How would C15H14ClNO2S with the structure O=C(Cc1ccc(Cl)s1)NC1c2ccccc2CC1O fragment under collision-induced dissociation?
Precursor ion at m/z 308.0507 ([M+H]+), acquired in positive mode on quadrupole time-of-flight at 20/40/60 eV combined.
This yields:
strong (>30%): 91.054 103.056 130.971 133.064
medium (5-30%): 133.069
CCS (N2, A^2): 250.4
